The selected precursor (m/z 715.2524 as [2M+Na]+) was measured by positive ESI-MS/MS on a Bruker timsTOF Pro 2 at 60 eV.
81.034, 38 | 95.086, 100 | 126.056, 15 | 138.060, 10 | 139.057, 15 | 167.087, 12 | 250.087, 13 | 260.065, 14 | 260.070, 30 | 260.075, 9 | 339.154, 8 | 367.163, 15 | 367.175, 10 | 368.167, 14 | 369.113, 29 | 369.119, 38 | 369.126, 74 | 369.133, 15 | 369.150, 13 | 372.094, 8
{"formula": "C18H19FN2O4", "fragments": "260.070 C12H12FNNaO3+; 250.087 C13H13FNO3+; 95.086 C7H11+", "smiles": "O=C(NCCOc1ccc(F)cc1)C1CC(=O)N(Cc2ccco2)C1", "name": "N-[2-(4-fluorophenoxy)ethyl]-1-[(furan-2-yl)methyl]-5-oxopyrrolidine-3-carboxamide"}
